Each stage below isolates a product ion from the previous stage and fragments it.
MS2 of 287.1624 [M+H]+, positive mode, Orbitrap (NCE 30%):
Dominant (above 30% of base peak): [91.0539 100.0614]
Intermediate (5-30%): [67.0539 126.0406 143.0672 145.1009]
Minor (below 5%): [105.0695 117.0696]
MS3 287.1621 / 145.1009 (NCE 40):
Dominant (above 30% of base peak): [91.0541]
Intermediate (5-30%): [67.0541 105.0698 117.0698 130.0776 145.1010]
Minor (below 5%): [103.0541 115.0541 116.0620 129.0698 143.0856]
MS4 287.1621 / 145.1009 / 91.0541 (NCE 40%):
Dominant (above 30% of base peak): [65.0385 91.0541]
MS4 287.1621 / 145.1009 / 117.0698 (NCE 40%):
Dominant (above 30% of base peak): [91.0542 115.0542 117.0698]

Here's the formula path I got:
C14H19N6O+, minus C3H6N6O gives C11H13+, minus C4H6 gives C7H7+
C14H19N6O+, minus C3H6N6O gives C11H13+, minus C2H4 gives C9H9+
- Assigned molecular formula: C14H18N6O
- SMILES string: C(=O)(NCC1CC(c2ccccc2)C1)Nc1nnn(C)n1
